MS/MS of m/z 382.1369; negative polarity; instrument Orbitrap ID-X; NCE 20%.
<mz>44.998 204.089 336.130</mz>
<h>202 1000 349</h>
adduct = [M+HCOO]-
candidate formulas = C14H19N5O5 (+0.2 ppm), C14H25ClFN3OS (-1.2 ppm), C7H16F5N9O (-3.3 ppm); 25 CHNOPSFCl formulas within 5 ppm
formula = C14H19N5O5
fragments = 336.130 C14H18N5O5-, 204.089 C9H10N5O-
class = Purine nucleosides
groups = alcohol, imidazole, pyrimidine
name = Tecadenoson
smiles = OCC1OC(n2cnc3c(NC4CCOC4)ncnc32)C(O)C1O
